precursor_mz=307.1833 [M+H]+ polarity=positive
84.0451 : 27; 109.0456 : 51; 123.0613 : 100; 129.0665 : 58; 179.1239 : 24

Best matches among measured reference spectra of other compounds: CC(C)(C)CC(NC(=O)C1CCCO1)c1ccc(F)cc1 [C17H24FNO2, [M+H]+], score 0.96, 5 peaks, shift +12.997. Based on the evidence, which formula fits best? C17H23FN2O2. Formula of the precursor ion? C17H24FN2O2+. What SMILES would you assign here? CC(C)(C)CC(NC(=O)C1CCC(=O)N1)c1ccc(F)cc1. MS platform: Bruker timsTOF Pro 2. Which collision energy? 20 eV. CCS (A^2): 202.6.
